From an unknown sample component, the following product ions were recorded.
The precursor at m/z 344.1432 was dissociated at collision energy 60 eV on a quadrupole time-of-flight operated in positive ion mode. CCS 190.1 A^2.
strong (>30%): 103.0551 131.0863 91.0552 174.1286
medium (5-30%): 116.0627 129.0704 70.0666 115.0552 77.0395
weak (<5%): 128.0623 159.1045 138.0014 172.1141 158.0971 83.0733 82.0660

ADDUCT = [M+H]+
FORMULA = C18H21N3O2S
SMILES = NC(=O)c1ccsc1NC(=O)CN1CCC(c2ccccc2)CC1
